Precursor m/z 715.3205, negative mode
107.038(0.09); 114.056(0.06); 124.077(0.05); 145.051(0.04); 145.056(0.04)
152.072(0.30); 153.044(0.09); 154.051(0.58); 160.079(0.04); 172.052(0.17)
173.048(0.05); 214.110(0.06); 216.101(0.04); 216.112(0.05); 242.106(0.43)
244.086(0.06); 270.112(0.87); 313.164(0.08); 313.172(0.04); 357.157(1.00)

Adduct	[2M-H]-
Neutral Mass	358.1641
Formula	C18H22N4O4
Precursor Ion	C36H43N8O8-
Fragments	357.157 C18H21N4O4-, 172.052 C9H6N3O-, 107.038 C4H3N4-
Smiles	Cc1c(C(=O)N2CCCC2C(=O)O)nnn1-c1ccc(OC(C)C)cc1
Instrument	Bruker timsTOF Pro 2
Collision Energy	60 eV
Ccs	262.1
